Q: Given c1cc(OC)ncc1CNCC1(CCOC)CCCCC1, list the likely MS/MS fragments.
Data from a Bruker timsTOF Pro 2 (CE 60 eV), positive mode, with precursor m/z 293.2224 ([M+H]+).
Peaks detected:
65.039	7
67.055	12
77.039	5
78.034	13
79.018	5
92.050	9
93.058	18
94.065	84
95.049	4
122.060	100
Collision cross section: 173.2
